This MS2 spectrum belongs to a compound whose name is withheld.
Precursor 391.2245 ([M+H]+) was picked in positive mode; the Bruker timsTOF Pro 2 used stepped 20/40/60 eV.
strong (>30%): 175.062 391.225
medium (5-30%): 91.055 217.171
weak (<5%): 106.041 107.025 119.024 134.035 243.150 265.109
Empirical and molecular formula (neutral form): C22H26N6O
Structure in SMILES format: Cc1nc2ccc(NC(=O)N3CCC4(CCN(Cc5ccccc5)C4)C3)cn2n1
